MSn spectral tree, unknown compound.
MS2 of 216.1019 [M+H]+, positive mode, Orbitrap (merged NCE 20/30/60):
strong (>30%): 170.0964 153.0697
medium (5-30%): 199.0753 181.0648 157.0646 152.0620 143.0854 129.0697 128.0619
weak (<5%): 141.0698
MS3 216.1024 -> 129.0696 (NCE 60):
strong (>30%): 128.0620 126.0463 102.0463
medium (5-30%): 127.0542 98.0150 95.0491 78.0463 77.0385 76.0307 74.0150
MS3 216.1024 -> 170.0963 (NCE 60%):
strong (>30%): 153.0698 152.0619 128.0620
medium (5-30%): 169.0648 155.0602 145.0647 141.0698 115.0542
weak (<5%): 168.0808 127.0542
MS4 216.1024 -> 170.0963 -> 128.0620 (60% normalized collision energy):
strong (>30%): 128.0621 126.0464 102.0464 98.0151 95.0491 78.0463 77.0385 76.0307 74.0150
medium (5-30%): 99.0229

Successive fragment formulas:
C13H14NO2+ -(C3H5NO2)-> C10H9+
C13H14NO2+ -(CH2O2)-> C12H12N+ -(C2H4N)-> C10H8+
formula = C13H13NO2
smiles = NC(Cc1ccc2ccccc2c1)C(=O)O
name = 3-(2-Naphthyl)-L-alanine
